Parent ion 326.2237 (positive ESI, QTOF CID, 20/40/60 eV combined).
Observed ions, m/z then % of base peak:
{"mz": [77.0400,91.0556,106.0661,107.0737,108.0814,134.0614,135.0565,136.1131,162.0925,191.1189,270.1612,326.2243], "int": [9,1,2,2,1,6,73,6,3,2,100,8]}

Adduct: [M+H]+
Candidate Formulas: C20H27N3O (+3.1 ppm), C14H29F2N3O3 (-3.9 ppm), C16H33ClFNO2 (-6.0 ppm); 15 CHNOPSFCl formulas within 10 ppm
Formula: C20H27N3O
Diagnostic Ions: 77.0400 = phenyl
Smiles: c1ccc(N(CC)C(=O)c2cc(C3CC3)n(C(C)(C)C)n2)c(C)c1
